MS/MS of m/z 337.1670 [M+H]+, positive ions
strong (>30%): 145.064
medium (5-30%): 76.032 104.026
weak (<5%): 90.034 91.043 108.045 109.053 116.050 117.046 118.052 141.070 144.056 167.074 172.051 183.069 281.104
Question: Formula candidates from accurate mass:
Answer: C13H25ClF4N2O (+1.7 ppm), C9H21FN10OS (-2.2 ppm), C19H20N4O2 (+3.3 ppm), C19H28OS2 (+4.7 ppm), C16H30ClO3P (-7.1 ppm); 41 CHNOPSFCl formulas within 10 ppm
Question: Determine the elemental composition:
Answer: C19H20N4O2
Question: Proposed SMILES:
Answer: CCC(C)Oc1ccc(NC(=O)c2ccc(-n3cnnc3)cc2)cc1
Question: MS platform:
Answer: Bruker timsTOF Pro 2
Question: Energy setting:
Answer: 60 eV
Question: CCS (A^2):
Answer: 202.5
